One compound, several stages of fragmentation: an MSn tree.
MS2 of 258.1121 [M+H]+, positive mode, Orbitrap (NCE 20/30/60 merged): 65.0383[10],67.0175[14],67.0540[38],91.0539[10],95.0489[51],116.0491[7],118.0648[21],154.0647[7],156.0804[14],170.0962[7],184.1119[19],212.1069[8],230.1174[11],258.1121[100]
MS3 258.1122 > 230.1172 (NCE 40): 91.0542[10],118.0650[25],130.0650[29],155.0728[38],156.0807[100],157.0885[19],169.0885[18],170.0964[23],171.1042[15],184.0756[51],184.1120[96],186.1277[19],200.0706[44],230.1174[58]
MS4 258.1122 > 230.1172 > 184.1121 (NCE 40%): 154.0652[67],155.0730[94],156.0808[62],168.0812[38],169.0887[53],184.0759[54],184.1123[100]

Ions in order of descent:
C15H16NO3+ -(CO)-> C14H16NO2+ -(CH2O2)-> C13H14N+
Formula	C15H15NO3
Smiles	O=C(O)C1CN(C(=O)C2CC23CC3)c2ccccc21
Name	1-{spiro[2.2]pentane-1-carbonyl}-2,3-dihydro-1H-indole-3-carboxylic acid
